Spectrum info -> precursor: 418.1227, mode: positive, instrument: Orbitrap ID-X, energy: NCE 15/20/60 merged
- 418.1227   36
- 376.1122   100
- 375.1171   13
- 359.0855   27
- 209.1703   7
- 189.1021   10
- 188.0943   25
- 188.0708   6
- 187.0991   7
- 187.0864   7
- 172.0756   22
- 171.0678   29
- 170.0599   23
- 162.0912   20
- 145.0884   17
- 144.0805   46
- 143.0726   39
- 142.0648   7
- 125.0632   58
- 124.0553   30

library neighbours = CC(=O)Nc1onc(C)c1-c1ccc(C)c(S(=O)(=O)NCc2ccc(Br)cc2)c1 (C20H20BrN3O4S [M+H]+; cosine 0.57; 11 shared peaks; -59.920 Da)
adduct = [M+H]+
formula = C20H20FN3O4S
fragments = 376.1122 C18H19FN3O3S+; 144.0805 C10H10N+; 143.0726 C10H9N+
smiles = CC(=O)Nc1onc(C)c1-c1ccc(C)c(S(=O)(=O)Nc2ccc(F)cc2C)c1
name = N-(4-{3-[(4-FLUORO-2-METHYLPHENYL)SULFAMOYL]-4-METHYLPHENYL}-3-METHYL-1,2-OXAZOL-5-YL)ACETAMIDE
